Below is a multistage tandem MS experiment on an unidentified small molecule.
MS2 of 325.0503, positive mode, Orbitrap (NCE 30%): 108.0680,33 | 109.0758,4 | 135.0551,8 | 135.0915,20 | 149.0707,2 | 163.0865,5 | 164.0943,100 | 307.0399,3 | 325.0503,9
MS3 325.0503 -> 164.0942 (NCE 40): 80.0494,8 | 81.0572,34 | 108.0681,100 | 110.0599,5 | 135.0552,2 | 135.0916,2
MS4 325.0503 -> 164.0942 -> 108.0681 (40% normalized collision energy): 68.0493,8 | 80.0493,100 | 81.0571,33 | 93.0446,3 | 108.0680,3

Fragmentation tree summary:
C15H15Cl2N2O2+ -(C6H3Cl2O)-> C9H12N2O+ -(C3H4O)-> C6H8N2+
adduct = [M+H]+
formula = C15H14Cl2N2O2
smiles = Cc1ccnc(NC(=O)C(C)Oc2ccc(Cl)cc2Cl)c1
name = 2-(2,4-dichlorophenoxy)-N-(4-methylpyridin-2-yl)propanamide
